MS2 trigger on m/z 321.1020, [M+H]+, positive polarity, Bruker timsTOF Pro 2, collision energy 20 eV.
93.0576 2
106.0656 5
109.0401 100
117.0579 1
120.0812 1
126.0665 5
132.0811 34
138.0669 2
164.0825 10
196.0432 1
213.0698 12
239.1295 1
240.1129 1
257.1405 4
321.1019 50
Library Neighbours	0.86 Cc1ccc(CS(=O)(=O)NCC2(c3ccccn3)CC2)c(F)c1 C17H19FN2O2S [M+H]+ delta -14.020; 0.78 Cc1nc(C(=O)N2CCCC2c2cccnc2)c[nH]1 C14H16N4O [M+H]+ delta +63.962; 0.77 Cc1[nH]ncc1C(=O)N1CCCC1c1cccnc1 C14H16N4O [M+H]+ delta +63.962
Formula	C14H16N4O3S
Fragments	213.0698 C9H13N2O2S+; 164.0825 C8H10N3O+; 109.0401 C5H5N2O+
Groups	amide, aniline nitrogen, sulfonamide, benzene ring, pyrazole
Smiles	Cc1cc(C(=O)N2CC(S(=O)(=O)Nc3ccccc3)C2)[nH]n1
